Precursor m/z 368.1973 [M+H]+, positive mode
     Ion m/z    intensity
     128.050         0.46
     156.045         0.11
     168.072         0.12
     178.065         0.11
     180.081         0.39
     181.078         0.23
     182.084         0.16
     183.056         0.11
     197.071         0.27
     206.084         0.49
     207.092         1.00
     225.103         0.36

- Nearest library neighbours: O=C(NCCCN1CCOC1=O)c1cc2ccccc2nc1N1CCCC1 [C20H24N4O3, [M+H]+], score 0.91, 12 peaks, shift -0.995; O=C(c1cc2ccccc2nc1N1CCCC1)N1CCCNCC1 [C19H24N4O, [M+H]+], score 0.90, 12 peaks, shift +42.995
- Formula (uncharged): C21H25N3O3
- Deduce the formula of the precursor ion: C21H26N3O3+
- Which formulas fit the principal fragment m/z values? 225.103 C14H13N2O+, 207.092 C14H11N2+, 206.084 C14H10N2+, 180.081 C13H10N+, 128.050 C9H6N+
- Suggested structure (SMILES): O=C(NC1CCC(C(=O)O)CC1)c1cc2ccccc2nc1N1CCCC1
- Instrument: Bruker timsTOF Pro 2
- Energy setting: 60 eV
- CCS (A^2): 196.2
